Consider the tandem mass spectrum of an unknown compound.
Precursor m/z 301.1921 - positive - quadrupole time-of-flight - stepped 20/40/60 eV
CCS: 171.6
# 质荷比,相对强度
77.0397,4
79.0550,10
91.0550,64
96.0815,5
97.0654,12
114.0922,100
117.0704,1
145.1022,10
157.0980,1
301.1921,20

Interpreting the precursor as [M+H]+ gives M = 301.1921 - 1.0073, i.e. 300.1848 Da.
Mass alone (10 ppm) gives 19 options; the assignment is C18H24N2O2, error +3.5 ppm, RDBE 8.
Fragment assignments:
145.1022 C11H13+, loss of C7H12N2O2
114.0922 C6H12NO+, loss of C12H13NO
97.0654 C6H9O+, loss of C12H16N2O
91.0550 C7H7+, loss of C11H18N2O2; benzyl/tropylium
79.0550 C6H7+, loss of C12H18N2O2
So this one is 1-[cyclobutyl(phenyl)methyl]-3-{7-oxabicyclo[2.2.1]heptan-2-yl}urea, C18H24N2O2, with SMILES c1ccccc1C(NC(=O)NC1CC2CCC1O2)C1CCC1.
